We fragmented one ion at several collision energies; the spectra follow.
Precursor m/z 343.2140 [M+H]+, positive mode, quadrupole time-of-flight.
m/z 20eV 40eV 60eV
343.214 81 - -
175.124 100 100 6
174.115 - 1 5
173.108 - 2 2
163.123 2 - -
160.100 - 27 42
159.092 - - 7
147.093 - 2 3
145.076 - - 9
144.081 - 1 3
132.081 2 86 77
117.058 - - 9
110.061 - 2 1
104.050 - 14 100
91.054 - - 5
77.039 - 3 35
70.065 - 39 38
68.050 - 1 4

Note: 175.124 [C11H15N2+] is the top peak at low CE, replaced by 104.050 [C7H6N+] once the energy is high.
1. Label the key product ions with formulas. 175.124 C11H15N2+, 160.100 C10H12N2+, 132.081 C9H10N+, 104.050 C7H6N+, 77.039 C6H5+, 70.065 C4H8N+
2. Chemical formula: C19H26N4O2
3. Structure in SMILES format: Cc1noc(C)c1CNC(=O)CCN1CCN(c2ccccc2)CC1
